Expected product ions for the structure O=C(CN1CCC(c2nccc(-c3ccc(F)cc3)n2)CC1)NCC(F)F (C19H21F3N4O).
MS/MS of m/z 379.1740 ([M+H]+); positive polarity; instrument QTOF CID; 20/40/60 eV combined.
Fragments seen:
94.066 2 C6H8N+
96.081 5 C6H10N+
175.067 3 C10H8FN2+
212.075 16 C13H9FN2+
213.082 11 C13H10FN2+
225.082 4 C14H10FN2+
226.088 5
227.098 61 C14H12FN2+
239.098 4 C15H12FN2+
241.114 16 C15H14FN2+
242.112 4
270.140 64 C16H17FN3+
379.174 100 C19H22F3N4O+
